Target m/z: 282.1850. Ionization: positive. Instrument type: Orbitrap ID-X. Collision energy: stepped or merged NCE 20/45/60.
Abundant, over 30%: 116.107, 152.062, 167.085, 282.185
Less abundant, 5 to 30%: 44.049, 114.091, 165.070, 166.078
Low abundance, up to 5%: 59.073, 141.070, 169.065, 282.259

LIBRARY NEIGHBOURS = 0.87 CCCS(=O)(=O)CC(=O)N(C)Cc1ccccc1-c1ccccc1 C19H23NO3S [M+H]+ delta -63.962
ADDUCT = [M+H]+
NEUTRAL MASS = 281.1780
CANDIDATE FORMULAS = C9H21F2N7O (+0.6 ppm), C19H23NO (-0.9 ppm), C12H20FN7 (+4.6 ppm); 7 CHNOPSFCl formulas within 5 ppm
FORMULA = C19H23NO
GROUPS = tertiary amine; benzene ring; piperidine
SMILES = CN1CCC(OC(c2ccccc2)c2ccccc2)CC1
NAME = diphenylpyraline
